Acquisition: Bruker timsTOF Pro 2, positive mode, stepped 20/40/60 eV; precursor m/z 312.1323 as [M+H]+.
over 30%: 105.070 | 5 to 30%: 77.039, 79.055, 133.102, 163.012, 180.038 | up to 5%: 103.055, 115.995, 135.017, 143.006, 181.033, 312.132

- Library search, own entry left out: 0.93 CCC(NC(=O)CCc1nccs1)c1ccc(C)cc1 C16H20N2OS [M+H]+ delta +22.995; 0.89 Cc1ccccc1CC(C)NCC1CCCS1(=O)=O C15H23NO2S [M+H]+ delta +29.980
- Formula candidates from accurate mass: C15H16F3N3O (+1.5 ppm), C15H19F2N3S (-5.6 ppm), C12H17N5O5 (+6.6 ppm), C12H20F3N3OS (-9.3 ppm), C11H23Cl2N5O (-9.5 ppm); 36 CHNOPSFCl formulas within 10 ppm
- Write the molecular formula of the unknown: C15H16F3N3O
- Which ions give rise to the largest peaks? 180.038 C5H5F3N3O+; 163.012 C5H2F3N2O+; 133.102 C10H13+
- Double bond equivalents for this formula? 8
- Structure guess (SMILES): FC(F)(F)c1[nH]cnc1C(=O)NC(C)Cc1ccccc1C
